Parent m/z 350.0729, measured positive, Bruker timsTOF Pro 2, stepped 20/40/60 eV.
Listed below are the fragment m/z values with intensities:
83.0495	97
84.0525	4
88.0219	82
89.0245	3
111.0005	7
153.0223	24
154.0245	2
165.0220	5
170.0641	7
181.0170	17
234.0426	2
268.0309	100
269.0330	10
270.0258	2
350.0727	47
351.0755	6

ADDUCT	[M+H]+
FRAGMENTS	268.0309 C11H11ClN3OS+; 181.0170 C8H6ClN2O+; 170.0641 C8H12NOS+; 165.0220 C8H6ClN2+; 153.0223 C7H6ClN2+; 111.0005 C4H3N2S+; 88.0219 C3H6NS+; 83.0495 C5H7O+
FORMULA	C16H16ClN3O2S
RDBE	10
SMILES	O=C(C1CCC1)N1CSCC1c1nc(-c2cccc(Cl)c2)no1
NAME	3-(3-chlorophenyl)-5-(3-cyclobutanecarbonyl-1,3-thiazolidin-4-yl)-1,2,4-oxadiazole
